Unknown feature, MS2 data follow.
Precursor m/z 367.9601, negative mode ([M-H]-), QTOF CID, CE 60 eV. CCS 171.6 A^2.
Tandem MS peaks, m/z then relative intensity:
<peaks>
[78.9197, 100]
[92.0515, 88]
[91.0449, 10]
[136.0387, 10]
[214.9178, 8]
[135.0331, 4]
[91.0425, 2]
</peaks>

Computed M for [M-H]-: 367.9601 + 1.0073 = 368.9674
Allowing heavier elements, C14H12BrNO4S fits at +0.9 ppm (RDBE 9).
My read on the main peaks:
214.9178 C7H4BrOS-, loss of C7H7NO3
136.0387 C7H6NO2-, loss of C7H5BrO2S
135.0331 C7H5NO2-, loss of C7H6BrO2S
92.0515 C6H6N-, loss of C8H5BrO4S
78.9197 Br-, loss of C14H11NO4S; bromide
Fragments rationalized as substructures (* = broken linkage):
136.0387 *Nc1ccc(C(=O)O)cc1
135.0331 *Nc1ccc(C(=O)O)cc1
92.0515 *Nc1ccc(*)cc1
Best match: 4-(5-bromo-2-methylbenzenesulfonamido)benzoic acid (C14H12BrNO4S), SMILES Cc1ccc(Br)cc1S(=O)(=O)Nc1ccc(C(=O)O)cc1
